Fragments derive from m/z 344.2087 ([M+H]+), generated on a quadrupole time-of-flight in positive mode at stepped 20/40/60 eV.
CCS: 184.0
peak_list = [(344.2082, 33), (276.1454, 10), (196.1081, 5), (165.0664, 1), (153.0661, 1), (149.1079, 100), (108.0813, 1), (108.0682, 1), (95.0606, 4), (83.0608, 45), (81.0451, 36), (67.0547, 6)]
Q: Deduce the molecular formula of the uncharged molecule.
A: C18H25N5O2
Q: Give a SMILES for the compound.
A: Cc1nnc(C23COCC2CN(Cc2ccnn2C2CCCC2)C3)o1
